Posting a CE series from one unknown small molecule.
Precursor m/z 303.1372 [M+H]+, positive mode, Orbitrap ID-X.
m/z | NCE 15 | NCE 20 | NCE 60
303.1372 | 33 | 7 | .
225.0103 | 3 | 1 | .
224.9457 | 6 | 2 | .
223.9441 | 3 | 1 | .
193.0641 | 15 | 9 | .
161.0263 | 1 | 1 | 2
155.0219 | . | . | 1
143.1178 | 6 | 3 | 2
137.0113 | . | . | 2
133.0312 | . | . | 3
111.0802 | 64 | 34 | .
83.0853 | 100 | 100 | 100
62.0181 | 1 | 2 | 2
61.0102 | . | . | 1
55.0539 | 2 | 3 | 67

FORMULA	C13H22N2O4S
SMILES	O=C(NNC(=O)CC1CCS(=O)(=O)C1)C1CCCCC1
